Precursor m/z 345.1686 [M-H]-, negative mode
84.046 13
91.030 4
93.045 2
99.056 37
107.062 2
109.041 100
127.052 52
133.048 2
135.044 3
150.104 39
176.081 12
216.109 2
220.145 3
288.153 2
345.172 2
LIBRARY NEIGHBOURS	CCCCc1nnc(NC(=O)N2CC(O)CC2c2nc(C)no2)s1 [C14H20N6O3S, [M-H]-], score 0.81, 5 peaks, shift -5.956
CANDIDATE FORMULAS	C24H26S (+1.0 ppm), C16H22N6O3 (+1.6 ppm), C20H26O5 (-6.2 ppm); 49 CHNOPSFCl formulas within 10 ppm
FORMULA	C16H22N6O3
FRAGMENTS	150.104 C8H12N3-; 127.052 C5H7N2O2-; 109.041 C5H5N2O-; 99.056 C4H7N2O-; 84.046 C4H6NO-
SMILES	Cc1noc(C2CC(O)CN2C(=O)Nc2ccc(C(C)(C)C)nn2)n1
NAME	(2R,4S)-N-(6-tert-butylpyridazin-3-yl)-4-hydroxy-2-(3-methyl-1,2,4-oxadiazol-5-yl)pyrrolidine-1-carboxamide
INSTRUMENT	Bruker timsTOF Pro 2
COLLISION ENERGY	40 eV
CCS	194.3
